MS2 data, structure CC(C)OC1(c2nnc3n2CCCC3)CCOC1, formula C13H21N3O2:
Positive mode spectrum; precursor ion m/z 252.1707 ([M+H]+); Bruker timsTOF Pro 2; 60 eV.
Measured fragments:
[82.040, 57];
[83.048, 49];
[96.056, 29];
[108.056, 17];
[109.064, 19];
[122.036, 25];
[122.073, 20];
[123.080, 37];
[124.088, 100];
[150.103, 23];
[162.103, 32];
[164.083, 31]
CCS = 156.4
